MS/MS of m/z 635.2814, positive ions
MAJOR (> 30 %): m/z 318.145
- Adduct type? [2M+H]+
- What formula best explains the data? C16H19N3O4
- MS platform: Bruker timsTOF Pro 2
- CE: 20 eV
- CCS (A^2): 236.3
